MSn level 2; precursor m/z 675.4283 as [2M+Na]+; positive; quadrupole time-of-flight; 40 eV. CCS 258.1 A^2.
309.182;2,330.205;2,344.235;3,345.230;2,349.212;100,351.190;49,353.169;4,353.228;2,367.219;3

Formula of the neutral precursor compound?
C17H30N2O4
